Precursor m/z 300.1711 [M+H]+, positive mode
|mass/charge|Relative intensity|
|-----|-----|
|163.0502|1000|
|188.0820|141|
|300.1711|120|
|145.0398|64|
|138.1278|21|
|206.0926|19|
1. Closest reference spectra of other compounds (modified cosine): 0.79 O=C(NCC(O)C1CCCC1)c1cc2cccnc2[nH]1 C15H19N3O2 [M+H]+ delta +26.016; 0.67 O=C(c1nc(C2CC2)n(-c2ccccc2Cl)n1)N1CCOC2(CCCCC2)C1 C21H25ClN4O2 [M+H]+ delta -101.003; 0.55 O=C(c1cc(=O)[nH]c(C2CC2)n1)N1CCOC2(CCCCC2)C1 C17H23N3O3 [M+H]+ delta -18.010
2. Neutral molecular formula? C17H21N3O2
3. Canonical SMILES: O=C(c1cccc2[nH]cnc12)N1CCOCC2(CCCC2)C1
4. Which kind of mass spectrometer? Orbitrap ID-X
5. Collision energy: 30% (normalized)
